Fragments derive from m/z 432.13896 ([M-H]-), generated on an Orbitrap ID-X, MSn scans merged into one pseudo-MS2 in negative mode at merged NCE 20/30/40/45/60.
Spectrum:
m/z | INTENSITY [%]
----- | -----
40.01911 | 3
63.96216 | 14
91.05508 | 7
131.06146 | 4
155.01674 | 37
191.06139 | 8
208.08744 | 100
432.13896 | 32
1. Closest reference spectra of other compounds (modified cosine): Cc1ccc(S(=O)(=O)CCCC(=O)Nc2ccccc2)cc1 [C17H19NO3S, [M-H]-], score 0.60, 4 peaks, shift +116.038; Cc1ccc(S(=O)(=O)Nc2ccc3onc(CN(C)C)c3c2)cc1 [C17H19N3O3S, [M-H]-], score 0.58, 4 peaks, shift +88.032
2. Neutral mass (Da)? 433.1460
3. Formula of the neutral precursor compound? C24H23N3O3S
4. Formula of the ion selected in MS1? C24H22N3O3S-
5. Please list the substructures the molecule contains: amide; sulfone; benzene ring; imidazole
6. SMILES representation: Cc1ccc(S(=O)(=O)CCCC(=O)Nc2ccccc2-c2nc3ccccc3[nH]2)cc1
